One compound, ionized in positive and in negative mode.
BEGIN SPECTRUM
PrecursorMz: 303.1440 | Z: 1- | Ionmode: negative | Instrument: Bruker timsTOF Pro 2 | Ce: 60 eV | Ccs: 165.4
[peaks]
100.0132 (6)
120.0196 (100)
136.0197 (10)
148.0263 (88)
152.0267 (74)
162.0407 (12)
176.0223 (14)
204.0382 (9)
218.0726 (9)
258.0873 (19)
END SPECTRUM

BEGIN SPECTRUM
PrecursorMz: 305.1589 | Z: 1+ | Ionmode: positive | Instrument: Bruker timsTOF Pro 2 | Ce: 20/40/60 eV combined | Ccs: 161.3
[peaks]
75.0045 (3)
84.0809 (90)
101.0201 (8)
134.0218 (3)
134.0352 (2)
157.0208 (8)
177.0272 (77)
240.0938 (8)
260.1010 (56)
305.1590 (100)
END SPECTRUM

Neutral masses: 304.1513 from 303.1440 as [M-H]-; 304.1516 from 305.1589 as [M+H]+.
Question: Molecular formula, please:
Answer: C13H19F3N4O
Question: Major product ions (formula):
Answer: from the [M-H]- precursor, 258.0873 C11H11F3N3O-; 218.0726 C11H9FN3O-; 152.0267 C6H3FN3O-; 148.0263 C5H3F3N2-; 120.0196 C5H2N3O-
Question: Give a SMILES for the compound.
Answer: Cc1[nH]nc(C(F)(F)F)c1C(=O)N1CCCC(N(C)C)C1
